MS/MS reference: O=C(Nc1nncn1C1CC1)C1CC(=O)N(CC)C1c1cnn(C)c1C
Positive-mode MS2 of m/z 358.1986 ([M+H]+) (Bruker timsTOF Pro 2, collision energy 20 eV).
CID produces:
125.0826:41[C5H9N4+] 151.0619:92[C6H7N4O+] 206.1286:8[C11H16N3O+] 208.1450:85[C11H18N3O+] 234.1243:94[C12H16N3O2+] 262.1304:7[C12H16N5O2+] 313.1416:100[C15H17N6O2+] 358.1978:15[C17H24N7O2+]
